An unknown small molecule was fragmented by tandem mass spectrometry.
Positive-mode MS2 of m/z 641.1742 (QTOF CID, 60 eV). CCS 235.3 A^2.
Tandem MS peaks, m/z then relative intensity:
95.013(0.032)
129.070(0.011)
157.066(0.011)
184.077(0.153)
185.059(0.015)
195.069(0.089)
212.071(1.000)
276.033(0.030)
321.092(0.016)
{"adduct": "[2M+H]+", "formula": "C15H16N2O4S", "smiles": "CCNS(=O)(=O)c1ccc2c(c1)N(C(=O)c1ccoc1)CC2"}
